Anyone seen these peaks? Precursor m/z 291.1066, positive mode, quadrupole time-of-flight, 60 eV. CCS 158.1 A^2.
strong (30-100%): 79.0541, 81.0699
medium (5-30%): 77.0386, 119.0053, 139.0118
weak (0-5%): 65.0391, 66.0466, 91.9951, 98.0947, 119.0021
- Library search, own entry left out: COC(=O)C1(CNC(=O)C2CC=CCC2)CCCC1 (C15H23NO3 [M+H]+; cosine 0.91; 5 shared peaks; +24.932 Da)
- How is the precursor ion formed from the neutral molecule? [M+H]+
- Candidate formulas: C11H13F3N4O2 (+0.9 ppm), C10H20F2O5S (-2.2 ppm), C9H19FO9 (-6.8 ppm), C11H22ClF2O2P (-7.2 ppm), C11H19ClN4OS (+8.7 ppm); 36 CHNOPSFCl formulas within 10 ppm
- Formula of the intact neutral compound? C11H13F3N4O2
- Assigned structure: CC1(NC(=O)NCc2nc(C(F)(F)F)no2)CC=CC1
- State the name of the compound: 3-(1-methylcyclopent-3-en-1-yl)-1-{[3-(trifluoromethyl)-1,2,4-oxadiazol-5-yl]methyl}urea
